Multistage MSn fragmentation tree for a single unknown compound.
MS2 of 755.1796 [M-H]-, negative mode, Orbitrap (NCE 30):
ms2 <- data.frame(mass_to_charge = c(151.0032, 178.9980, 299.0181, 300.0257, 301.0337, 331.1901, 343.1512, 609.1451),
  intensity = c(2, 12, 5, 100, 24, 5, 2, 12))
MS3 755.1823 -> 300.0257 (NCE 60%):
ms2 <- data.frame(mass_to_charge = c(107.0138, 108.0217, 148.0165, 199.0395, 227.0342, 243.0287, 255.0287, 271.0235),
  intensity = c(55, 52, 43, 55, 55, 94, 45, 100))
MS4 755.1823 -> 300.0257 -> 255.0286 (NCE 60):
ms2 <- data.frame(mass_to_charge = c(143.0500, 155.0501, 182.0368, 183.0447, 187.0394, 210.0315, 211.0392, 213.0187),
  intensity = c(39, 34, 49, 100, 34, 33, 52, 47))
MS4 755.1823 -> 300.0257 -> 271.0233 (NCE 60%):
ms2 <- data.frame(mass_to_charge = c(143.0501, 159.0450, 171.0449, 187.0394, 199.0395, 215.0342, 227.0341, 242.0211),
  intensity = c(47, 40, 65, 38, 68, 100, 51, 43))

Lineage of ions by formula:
C36H35O18- -(C21H27O11)-> C15H8O7- -(CHO2)-> C14H7O5-
C36H35O18- -(C21H27O11)-> C15H8O7- -(CHO)-> C14H7O6-
Best-fit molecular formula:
C36H36O18
Chemotaxonomic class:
Flavonoid glycosides
Give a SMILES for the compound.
CC1OC(OCC2OC(Oc3c(-c4ccc(O)c(O)c4)oc4cc(O)cc(O)c4c3=O)C(O)C(O)C2OC(=O)C=Cc2ccc(O)cc2)C(O)C(O)C1O
Compound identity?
Variabiloside E
